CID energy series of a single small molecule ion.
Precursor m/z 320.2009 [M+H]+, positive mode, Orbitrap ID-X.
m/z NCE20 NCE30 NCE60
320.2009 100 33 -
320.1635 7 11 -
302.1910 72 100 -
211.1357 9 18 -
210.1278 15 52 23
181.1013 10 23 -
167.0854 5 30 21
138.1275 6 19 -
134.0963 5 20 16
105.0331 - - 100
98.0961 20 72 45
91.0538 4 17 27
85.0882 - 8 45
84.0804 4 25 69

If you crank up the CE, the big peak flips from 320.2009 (C22H26NO+) to 105.0331 (C7H5O+).
Which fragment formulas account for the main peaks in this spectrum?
302.1910 C22H24N+, 211.1357 C15H17N+, 210.1278 C15H16N+, 181.1013 C14H13+, 167.0854 C13H11+, 138.1275 C9H16N+, 134.0963 C9H12N+, 105.0331 C7H5O+
Formula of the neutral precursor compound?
C22H25NO
SMILES:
c1ccccc1C(O)(CC#CCN1CCCCC1)c1ccccc1
